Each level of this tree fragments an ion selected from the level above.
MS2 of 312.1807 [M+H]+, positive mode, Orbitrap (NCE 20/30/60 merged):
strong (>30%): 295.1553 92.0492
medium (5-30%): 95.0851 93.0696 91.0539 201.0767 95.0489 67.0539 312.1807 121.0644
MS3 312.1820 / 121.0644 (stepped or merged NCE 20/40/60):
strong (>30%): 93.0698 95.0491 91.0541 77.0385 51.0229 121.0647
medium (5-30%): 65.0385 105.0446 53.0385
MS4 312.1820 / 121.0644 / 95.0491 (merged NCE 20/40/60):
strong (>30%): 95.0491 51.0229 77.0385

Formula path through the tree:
C17H22N5O+, minus C9H13N5 gives C8H9O+, minus C2H2 gives C6H7O+
Q: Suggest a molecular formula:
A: C17H21N5O
Q: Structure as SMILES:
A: C1C(C(=O)Nc2cnn(Cc3cccnc3)c2)CC2CC(N)C12
Q: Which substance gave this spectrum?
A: rac-(1R,5R,6S)-6-amino-N-{1-[(pyridin-3-yl)methyl]-1H-pyrazol-4-yl}bicyclo[3.2.0]heptane-3-carboxamide
